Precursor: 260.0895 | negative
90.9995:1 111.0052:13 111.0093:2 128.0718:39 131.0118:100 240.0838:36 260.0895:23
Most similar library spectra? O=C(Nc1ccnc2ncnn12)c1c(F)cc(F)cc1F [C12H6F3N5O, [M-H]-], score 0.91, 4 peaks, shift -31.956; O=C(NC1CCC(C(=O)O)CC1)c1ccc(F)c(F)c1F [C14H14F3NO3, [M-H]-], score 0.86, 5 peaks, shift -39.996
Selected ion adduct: [M-H]-
Neutral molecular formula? C12H14F3NO2
Functional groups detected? amide; alcohol; benzene ring; aryl fluoride
2D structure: CCC(C)(CO)NC(=O)c1cc(F)c(F)cc1F
Compound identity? 2,4,5-trifluoro-N-(1-hydroxy-2-methylbutan-2-yl)benzamide
Which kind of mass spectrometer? Bruker timsTOF Pro 2
Collision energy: 20 eV
Collision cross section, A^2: 153.0
